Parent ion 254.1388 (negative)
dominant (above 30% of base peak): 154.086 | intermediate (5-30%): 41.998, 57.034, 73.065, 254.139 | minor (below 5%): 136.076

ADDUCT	[M-H]-
FORMULA	C13H21NO4
FRAGMENTS	73.065 C4H9O-; 57.034 C3H5O-; 41.998 CNO-
DIAGNOSTIC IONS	41.998 = cyanate
SMILES	CC(C)(C)OC(=O)N1CC2CCCC2(C(=O)O)C1
INSTRUMENT	Orbitrap ID-X
COLLISION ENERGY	NCE 45%
